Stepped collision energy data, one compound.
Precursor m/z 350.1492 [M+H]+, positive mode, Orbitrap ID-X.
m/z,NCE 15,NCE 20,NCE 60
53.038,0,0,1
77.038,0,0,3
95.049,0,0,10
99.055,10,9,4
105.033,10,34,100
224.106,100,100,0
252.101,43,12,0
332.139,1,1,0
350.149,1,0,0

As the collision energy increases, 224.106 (C15H14NO+) gives way to 105.033 (C7H5O+) as the dominant ion.
Q: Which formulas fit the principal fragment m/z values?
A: 252.101 C16H14NO2+; 224.106 C15H14NO+; 105.033 C7H5O+; 99.055 C4H7N2O+
Q: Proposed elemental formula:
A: C20H19N3O3
Q: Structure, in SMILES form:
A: o1nc(NC(=O)C(Cc2ccccc2)NC(=O)c2ccccc2)cc1C
